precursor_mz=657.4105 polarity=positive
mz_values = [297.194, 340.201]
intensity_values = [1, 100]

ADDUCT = [2M+Na]+
FORMULA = C18H27N3O2
FRAGMENTS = 340.201 C18H27N3NaO2+
SMILES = c1ccc(C)cc1C(C)(C)CNC(=O)C1CCCN(C(N)=O)C1
INSTRUMENT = Bruker timsTOF Pro 2
COLLISION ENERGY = 20/40/60 eV combined
CCS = 258.2
